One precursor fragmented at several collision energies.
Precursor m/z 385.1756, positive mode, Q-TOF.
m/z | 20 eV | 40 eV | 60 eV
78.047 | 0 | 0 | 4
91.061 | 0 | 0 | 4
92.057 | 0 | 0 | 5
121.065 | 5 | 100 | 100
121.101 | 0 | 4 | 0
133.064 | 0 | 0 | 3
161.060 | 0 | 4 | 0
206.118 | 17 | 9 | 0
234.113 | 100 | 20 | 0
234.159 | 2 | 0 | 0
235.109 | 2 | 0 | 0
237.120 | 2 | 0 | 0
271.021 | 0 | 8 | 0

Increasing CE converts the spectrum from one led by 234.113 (C13H16NO3+) to one led by 121.065 (C8H9O+).
Adduct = [M+H]+
Fragments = 234.113 C13H16NO3+; 206.118 C12H16NO2+; 121.065 C8H9O+
Formula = C21H24N2O5
Smiles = CCN(CC(=O)Nc1ccc2c(c1)OCCO2)C(=O)Cc1ccc(OC)cc1
